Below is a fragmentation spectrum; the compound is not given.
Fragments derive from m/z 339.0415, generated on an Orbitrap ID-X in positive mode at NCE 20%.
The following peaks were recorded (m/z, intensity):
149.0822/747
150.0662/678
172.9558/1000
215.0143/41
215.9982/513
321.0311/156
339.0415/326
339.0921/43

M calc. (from [M+H]+): 339.0415 - 1.0073 = 338.0342 Da
66 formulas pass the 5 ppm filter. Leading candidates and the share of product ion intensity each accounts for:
C9H9ClF2N6O4 +0.1 ppm, 100%
C14H12Cl2N4O2 +1.5 ppm, 100%
C11H13Cl2FN4O3 -1.9 ppm, 100%
C13H12ClN4O3P +2.0 ppm, 100%
C11H11N6O3PS -2.6 ppm, 100%
Parsimony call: C14H12Cl2N4O2 (+1.5 ppm, RDBE 10) beats C9H9ClF2N6O4, which covers the fragments equally but needs more heteroatom kinds.
Major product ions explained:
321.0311 C14H11Cl2N4O+, loss of water (H2O)
215.9982 C9H8Cl2NO+, loss of C5H5N3O
215.0143 C9H9Cl2N2+, loss of C5H4N2O2
172.9558 C7H3Cl2O+, loss of C7H10N4O
150.0662 C7H8N3O+, loss of C7H5Cl2NO
149.0822 C7H9N4+, loss of C7H4Cl2O2
Our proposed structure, c1(C(=O)NCCNC(=O)c2ccc(Cl)cc2Cl)cnccn1, matches the formula C14H12Cl2N4O2.
